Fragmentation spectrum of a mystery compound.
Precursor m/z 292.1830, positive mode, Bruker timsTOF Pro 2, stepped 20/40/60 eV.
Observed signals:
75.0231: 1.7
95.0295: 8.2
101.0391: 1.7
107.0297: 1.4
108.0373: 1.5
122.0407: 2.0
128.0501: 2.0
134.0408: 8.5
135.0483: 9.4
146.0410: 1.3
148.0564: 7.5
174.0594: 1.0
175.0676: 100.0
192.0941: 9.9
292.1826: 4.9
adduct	[M+H]+
neutral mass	291.1747
precursor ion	C16H23FN3O+
fragments	192.0941 C10H11FN3+; 175.0676 C10H8FN2+; 95.0295 C6H4F+
formula	C16H22FN3O
groups	alcohol, secondary amine, benzene ring, pyrazole, aryl fluoride
smiles	CCC(CC)(CO)NCc1ccn(-c2cccc(F)c2)n1
